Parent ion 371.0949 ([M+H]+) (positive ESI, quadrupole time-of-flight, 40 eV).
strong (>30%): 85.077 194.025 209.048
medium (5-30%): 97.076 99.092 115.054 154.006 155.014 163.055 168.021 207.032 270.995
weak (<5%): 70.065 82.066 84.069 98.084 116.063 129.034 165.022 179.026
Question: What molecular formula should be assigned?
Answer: C15H19ClN4O3S
Question: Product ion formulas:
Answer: 270.995 C10H8ClN2O3S+; 209.048 C8H9N4OS+; 207.032 C10H8ClN2O+; 99.092 C5H11N2+; 97.076 C5H9N2+; 85.077 C4H9N2+; 84.069 C4H8N2+
Question: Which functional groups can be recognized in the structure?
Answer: methoxy, secondary amine, sulfonamide, benzene ring, piperazine, pyrazole, aryl chloride
Question: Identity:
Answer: 1-{[1-(5-chloro-2-methoxyphenyl)-1H-pyrazol-4-yl]sulfonyl}-3-methylpiperazine
Question: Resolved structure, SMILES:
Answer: COc1ccc(Cl)cc1-n1cc(S(=O)(=O)N2CCNC(C)C2)cn1
